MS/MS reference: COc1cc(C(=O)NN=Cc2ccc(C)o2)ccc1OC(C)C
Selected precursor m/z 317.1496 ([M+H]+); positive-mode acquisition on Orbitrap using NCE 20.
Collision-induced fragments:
108.044 : 23%, 125.059 : 2%, 151.039 : 63%, 151.050 : 10%, 193.086 : 64%, 275.103 : 29%, 317.149 : 100%
